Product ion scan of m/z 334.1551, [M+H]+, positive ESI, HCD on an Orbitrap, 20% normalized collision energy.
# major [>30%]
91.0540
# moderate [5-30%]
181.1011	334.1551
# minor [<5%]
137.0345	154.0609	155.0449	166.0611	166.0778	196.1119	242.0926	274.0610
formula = C20H19N3O2
groups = amide; benzene ring
smiles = Cn1nc(C(=O)N(Cc2ccccc2)Cc2ccccc2)ccc1=O
